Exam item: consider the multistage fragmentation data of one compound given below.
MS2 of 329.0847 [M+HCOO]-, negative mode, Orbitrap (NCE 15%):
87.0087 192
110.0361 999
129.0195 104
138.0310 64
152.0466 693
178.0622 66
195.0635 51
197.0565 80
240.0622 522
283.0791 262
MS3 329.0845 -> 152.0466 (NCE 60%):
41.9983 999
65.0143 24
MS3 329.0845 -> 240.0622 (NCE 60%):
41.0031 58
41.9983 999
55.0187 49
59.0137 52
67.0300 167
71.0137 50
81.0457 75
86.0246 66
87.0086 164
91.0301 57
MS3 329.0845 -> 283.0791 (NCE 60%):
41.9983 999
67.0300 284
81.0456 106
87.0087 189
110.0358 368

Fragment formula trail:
C10H13N6O7- -(C4H7N3O5)-> C6H6N3O2-
C10H13N6O7- -(CH3N3O2)-> C9H10N3O5-
C10H13N6O7- -(CH2O2)-> C9H11N6O5-
formula: C9H12N6O5
smiles: [N-]=[N+]=NC1(CO)OC(n2ccc(N)nc2=O)C(O)C1O
name: 4'-Azidocytidine
